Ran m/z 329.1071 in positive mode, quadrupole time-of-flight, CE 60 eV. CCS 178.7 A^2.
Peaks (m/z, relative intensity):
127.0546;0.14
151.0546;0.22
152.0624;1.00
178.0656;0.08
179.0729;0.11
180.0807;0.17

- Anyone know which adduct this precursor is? [M+H]+
- neutral_monoisotopic_mass: 328.0994
- Proposed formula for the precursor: C16H17N4O2S+
- Exercise: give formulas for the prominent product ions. 127.0546 C10H7+
- Write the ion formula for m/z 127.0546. C10H7+
- The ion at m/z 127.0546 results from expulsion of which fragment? C6H10N4O2S
- Predicted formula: C16H16N4O2S
- Number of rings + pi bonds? 11
- List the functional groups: sulfonamide, benzene ring
- Give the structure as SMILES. O=S(=O)(NCc1cn(-c2cccc3ccccc23)nn1)C1CC1
